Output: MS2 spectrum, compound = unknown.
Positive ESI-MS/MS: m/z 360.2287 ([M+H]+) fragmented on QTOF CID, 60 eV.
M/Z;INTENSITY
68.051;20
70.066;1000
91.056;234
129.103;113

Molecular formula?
C20H29N3O3
Inferred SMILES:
O=C(NC1CC(OCc2ccccc2)C1(C)C)N1CCCC1C(=O)NC
